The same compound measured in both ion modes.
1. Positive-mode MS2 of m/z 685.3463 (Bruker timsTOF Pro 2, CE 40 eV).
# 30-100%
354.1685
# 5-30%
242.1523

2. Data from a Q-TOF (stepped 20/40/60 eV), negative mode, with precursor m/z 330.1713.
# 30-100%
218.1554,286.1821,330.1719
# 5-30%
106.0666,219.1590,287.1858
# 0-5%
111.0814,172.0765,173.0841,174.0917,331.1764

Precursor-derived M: 331.1785 from 685.3463 as [2M+Na]+, 331.1786 from 330.1713 as [M-H]-.
Question: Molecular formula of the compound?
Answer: C19H25NO4
Question: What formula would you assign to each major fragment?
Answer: from the [2M+Na]+ precursor, 354.1685 C19H25NNaO4+, 242.1523 C14H21NNaO+
Question: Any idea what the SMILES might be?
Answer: CC1CCCC(OCc2cccc(NC(=O)C3(C(=O)O)CC3)c2)C1
